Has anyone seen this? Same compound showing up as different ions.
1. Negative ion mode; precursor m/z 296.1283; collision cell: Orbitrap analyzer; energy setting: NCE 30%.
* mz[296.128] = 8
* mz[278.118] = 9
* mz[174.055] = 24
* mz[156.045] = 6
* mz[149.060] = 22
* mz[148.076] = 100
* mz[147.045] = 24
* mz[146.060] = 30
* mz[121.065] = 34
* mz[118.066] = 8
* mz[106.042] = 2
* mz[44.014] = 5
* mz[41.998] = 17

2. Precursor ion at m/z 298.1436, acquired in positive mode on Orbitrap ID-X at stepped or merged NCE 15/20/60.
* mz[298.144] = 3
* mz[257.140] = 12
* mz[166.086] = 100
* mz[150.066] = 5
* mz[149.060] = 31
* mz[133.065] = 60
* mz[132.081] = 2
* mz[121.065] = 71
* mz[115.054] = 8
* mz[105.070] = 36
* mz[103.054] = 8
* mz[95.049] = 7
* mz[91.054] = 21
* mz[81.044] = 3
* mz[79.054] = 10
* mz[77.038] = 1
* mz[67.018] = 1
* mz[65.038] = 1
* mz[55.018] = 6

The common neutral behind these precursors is 297.1356 from 296.1283 as [M-H]-, 297.1363 from 298.1436 as [M+H]+.
1. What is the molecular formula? C18H19NO3
2. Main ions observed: from the [M+H]+ precursor, 166.086 C9H12NO2+, 149.060 C9H9O2+, 133.065 C9H9O+, 121.065 C8H9O+, 105.070 C8H9+
3. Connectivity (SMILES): c1cccc2c1CC(O)C2NC(=O)Cc1cccc(OC)c1
